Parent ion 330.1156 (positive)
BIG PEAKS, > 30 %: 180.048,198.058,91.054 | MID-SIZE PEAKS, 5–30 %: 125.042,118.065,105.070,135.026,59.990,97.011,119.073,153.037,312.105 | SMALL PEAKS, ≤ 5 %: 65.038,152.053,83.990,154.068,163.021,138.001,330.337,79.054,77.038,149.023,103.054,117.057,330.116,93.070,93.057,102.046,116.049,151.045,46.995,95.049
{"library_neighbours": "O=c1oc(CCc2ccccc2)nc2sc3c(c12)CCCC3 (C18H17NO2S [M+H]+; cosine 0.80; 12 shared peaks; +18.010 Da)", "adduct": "[M+H]+", "neutral_mass": "329.1086", "formula": "C18H19NO3S", "precursor_ion": "C18H20NO3S+", "smiles": "O=C(CCc1ccccc1)Nc1sc2c(c1C(=O)O)CCCC2", "instrument": "Orbitrap ID-X, MSn scans merged into one pseudo-MS2", "collision_energy": "stepped or merged NCE 20/30/40/60"}
